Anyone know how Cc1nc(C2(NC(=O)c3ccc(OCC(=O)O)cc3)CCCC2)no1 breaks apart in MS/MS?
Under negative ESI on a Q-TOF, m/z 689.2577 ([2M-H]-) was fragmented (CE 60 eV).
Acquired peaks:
|MZ|relative abundance|
|---|---|
|83.026|45|
|202.088|61|
|244.108|2|
|286.120|100|
Ion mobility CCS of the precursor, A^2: 246.8
